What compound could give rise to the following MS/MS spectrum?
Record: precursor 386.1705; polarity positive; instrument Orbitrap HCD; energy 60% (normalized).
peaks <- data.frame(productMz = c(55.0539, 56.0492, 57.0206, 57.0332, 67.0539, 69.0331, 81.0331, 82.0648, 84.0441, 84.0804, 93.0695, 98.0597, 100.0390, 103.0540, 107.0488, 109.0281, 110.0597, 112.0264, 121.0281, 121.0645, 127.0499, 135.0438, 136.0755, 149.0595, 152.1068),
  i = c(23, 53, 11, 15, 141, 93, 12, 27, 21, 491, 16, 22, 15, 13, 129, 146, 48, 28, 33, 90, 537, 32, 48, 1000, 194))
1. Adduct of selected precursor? [M+H]+
2. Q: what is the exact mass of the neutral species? 385.1638
3. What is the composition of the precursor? C20H24N3O5+
4. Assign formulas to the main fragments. 152.1068 C9H14NO+; 149.0595 C9H9O2+; 127.0499 C5H7N2O2+; 109.0281 C6H5O2+; 107.0488 C7H7O+; 84.0804 C5H10N+; 69.0331 C4H5O+; 67.0539 C5H7+
5. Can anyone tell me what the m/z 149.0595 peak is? C9H9O2+
6. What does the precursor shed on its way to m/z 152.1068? C11H10N2O4
7. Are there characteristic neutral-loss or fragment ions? 84.0804 = tetrahydropyridinium (piperidine type)
8. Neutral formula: C20H23N3O5
9. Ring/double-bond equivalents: 11
10. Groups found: amide, methoxy, benzene ring, piperidine, pyrimidine
11. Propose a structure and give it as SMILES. COc1cnc(OC2CCN(C(=O)C3Oc4ccccc4OC3C)CC2)nc1
